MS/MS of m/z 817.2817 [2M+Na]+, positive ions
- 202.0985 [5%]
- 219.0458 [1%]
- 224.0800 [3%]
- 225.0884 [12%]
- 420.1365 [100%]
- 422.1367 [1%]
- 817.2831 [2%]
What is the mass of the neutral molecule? 397.1460
Which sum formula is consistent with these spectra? C21H23N3O3S
Deduce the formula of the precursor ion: C42H46N6NaO6S2+
Structural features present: sulfonamide, benzene ring, pyrazole
Structure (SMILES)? Cc1c(NS(=O)(=O)c2ccc3c(c2)CCCC3)c(=O)n(-c2ccccc2)n1C
Compound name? N-(1,5-dimethyl-3-oxo-2-phenyl-2,3-dihydro-1H-pyrazol-4-yl)-5,6,7,8-tetrahydronaphthalene-2-sulfonamide
Instrument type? Bruker timsTOF Pro 2
CE: 20/40/60 eV combined
Collision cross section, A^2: 286.7
